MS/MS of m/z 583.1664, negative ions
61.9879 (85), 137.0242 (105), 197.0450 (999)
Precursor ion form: [M-H]-
Formula: C26H32O15
Can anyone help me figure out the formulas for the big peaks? 197.0450 C9H9O5-, 137.0242 C7H5O3-
Superclass/class: Hydrolyzable tannins
Anyone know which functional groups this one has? ester; phenol; alcohol; methoxy; glycoside; benzene ring
Which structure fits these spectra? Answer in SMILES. COc1cc(C(=O)OCC2(O)COC(OC3C(Oc4ccc(O)cc4)OC(CO)C(O)C3O)C2O)cc(OC)c1O
Substance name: Seguinoside F
Instrument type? Orbitrap ID-X
Energy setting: NCE 20
